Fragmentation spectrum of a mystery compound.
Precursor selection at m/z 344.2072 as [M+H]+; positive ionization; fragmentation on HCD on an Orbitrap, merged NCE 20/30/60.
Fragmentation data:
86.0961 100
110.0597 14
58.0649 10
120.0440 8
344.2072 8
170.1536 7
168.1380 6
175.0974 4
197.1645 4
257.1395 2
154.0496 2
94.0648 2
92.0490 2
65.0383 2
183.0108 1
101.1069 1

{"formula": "C18H25N5O2", "smiles": "CCN(CC)CC12COCC1CN(C(=O)c1nnn3ccccc13)C2"}
